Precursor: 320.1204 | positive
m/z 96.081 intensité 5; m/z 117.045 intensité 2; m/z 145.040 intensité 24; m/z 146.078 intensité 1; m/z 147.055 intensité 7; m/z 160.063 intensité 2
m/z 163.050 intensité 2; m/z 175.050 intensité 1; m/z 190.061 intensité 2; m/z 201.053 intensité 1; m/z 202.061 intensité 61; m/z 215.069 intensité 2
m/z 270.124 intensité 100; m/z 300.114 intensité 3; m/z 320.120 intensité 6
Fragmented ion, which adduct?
[M+H]+
Possible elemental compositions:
C16H15F2N3O2 (-0.3 ppm), C10H17N5O7 (+1.0 ppm), C13H22ClN3O2S (+3.1 ppm), C11H15F6N3O (+3.7 ppm); 27 CHNOPSFCl formulas within 5 ppm
What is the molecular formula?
C16H15F2N3O2
What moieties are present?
amide, pyridine, piperidine
Identify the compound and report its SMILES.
O=C(c1cc2ccncc2c(=O)[nH]1)N1CCC2(CC1)CC2(F)F
Instrument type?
Orbitrap ID-X
Collision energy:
NCE 45%
